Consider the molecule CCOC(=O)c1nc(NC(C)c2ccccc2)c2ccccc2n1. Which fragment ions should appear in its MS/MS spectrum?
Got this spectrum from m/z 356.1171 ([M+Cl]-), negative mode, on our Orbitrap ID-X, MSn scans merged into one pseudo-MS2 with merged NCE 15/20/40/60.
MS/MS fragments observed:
mz,intensity,formula
117.0458,13,
142.0409,20,C8H4N3-
144.0564,44,C8H6N3-
232.0877,8,C15H10N3-
248.1189,17,C16H14N3-
305.1164,11,C18H15N3O2-
320.1394,100,C19H18N3O2-
